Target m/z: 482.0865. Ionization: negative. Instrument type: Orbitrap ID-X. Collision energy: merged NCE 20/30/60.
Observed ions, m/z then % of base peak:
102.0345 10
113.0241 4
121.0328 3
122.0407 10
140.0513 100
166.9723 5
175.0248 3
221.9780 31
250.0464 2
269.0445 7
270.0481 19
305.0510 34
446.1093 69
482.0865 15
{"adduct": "[M+Cl]-", "neutral_mass": "447.1184", "formula": "C22H23ClFN3O2S", "neutral_losses": "ClH (hydrogen chloride) to 446.1093", "smiles": "CC(C)(C)c1nc(-c2cccc(Cl)c2)c(CNC(=O)Nc2ccc(CO)c(F)c2)s1"}
